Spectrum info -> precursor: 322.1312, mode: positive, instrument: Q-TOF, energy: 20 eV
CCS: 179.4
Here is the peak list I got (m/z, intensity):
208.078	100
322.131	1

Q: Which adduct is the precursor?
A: [M+H]+
Q: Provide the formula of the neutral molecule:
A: C14H16FN5O3
Q: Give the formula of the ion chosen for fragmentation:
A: C14H17FN5O3+
Q: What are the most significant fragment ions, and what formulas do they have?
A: 208.078 C11H11FNO2+
Q: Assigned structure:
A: O=C(NCc1n[nH]c(=O)[nH]1)c1ccc(N2CCOCC2)c(F)c1
